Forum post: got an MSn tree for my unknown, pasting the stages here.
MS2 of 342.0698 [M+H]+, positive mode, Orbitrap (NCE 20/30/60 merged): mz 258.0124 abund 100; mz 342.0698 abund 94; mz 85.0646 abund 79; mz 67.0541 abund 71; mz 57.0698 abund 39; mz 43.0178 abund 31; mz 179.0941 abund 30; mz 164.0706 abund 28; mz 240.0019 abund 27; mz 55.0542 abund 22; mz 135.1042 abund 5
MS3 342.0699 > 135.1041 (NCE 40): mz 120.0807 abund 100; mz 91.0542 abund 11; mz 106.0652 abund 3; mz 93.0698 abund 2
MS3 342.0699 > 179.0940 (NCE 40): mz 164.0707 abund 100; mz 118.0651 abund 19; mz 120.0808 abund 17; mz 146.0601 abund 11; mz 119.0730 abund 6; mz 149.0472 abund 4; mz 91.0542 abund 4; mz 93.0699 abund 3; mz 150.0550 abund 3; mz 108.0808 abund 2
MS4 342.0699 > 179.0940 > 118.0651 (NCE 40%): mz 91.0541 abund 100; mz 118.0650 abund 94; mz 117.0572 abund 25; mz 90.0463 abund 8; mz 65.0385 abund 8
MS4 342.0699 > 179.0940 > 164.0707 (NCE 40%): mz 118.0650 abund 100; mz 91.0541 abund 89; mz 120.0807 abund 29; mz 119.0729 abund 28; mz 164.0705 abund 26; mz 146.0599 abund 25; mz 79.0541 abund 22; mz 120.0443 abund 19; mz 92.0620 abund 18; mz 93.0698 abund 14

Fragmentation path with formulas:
C15H21BrNO3+ -(C6H8BrO3)-> C9H13N+
C15H21BrNO3+ -(C5H8BrO)-> C10H13NO2+ -(CH3)-> C9H10NO2+
Formula: C15H20BrNO3. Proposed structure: Cc1c(C(=O)O)cc(Br)cc1N(CC)C1CCOCC1.
